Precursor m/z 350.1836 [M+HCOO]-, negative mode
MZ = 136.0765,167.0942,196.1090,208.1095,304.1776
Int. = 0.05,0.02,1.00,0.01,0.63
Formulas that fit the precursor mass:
C15H23N5O2 (+0.7 ppm), C12H24FN5O3 (-3.0 ppm), C13H28N3O3P (-4.7 ppm); 10 CHNOPSFCl formulas within 10 ppm
State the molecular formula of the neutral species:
C15H23N5O2
Annotate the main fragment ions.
304.1776 C15H22N5O2-, 196.1090 C9H14N3O2-, 136.0765 C8H10NO-
rdbe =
7
SMILES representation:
CCC(NC(=O)NCc1c(C)n[nH]c1C)c1c(C)noc1C
Putative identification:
1-[1-(3,5-dimethyl-1,2-oxazol-4-yl)propyl]-3-[(3,5-dimethyl-1H-pyrazol-4-yl)methyl]urea
MS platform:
Bruker timsTOF Pro 2
Collision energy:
20 eV
CCS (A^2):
252.8
